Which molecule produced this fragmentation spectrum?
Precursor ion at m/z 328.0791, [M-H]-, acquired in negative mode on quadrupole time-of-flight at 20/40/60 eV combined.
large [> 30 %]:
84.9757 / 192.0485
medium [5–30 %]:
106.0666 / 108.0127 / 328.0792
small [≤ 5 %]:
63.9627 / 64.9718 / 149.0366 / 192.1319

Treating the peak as [M-H]- leaves a neutral of 328.0791 + 1.0073 = 329.0864 Da.
67 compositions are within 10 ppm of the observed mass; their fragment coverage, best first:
C13H19N3O3S2 -1.2 ppm, 99%
C15H20ClNO3S +3.4 ppm, 99%
C14H20NO4PS +4.0 ppm, 99%
Fragment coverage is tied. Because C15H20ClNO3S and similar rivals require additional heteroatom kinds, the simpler C13H19N3O3S2 is chosen (-1.2 ppm; RDBE 6).
MS2 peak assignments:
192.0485 C10H10NOS-, loss of C3H8N2O2S
108.0127 C2H6NO2S-, loss of C11H12N2OS
106.0666 C7H8N-, loss of C6H10N2O3S2
84.9757 C3HOS-, loss of C10H17N3O2S
Proposed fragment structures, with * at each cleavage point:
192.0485 *SCC(*)C(=O)Nc1cccc(C)c1
108.0127 *S(=O)(=O)N(C)C
106.0666 *Nc1cccc(C)c1
The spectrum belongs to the C13H19N3O3S2 compound Cc1cccc(NC(=O)C2CSCN2S(=O)(=O)N(C)C)c1.
